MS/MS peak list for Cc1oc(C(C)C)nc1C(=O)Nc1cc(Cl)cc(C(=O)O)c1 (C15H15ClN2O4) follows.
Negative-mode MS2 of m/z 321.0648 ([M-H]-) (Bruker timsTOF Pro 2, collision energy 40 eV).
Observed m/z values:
241.099,1.000 (C14H13N2O2-)
198.043,0.282
175.087,0.294
167.085,0.062
160.001,0.066
126.009,0.080
106.069,0.118 (C7H8N-)
90.036,0.236 (C6H4N-)
